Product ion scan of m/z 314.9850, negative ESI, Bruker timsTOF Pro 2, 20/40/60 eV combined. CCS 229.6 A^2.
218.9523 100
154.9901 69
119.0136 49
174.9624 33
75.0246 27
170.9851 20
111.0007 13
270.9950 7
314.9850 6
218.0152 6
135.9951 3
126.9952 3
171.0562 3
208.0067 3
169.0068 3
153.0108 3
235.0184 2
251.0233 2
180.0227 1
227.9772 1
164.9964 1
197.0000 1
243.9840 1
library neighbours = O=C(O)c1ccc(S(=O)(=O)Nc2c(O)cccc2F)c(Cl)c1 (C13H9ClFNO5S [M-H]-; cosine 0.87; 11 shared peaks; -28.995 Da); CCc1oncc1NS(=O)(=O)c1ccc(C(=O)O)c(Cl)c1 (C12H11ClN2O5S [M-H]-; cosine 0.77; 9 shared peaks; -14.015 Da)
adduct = [M-H]-
formula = C11H9ClN2O5S
precursor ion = C11H8ClN2O5S-
fragments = 270.9950 C10H8ClN2O3S-, 218.9523 C7H4ClO4S-, 174.9624 C6H4ClO2S-, 154.9901 C7H4ClO2-, 126.9952 C6H4ClO-, 119.0136 C7H3O2-, 111.0007 C6H4Cl-, 75.0246 C6H3-
smiles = Cc1oncc1NS(=O)(=O)c1ccc(C(=O)O)cc1Cl
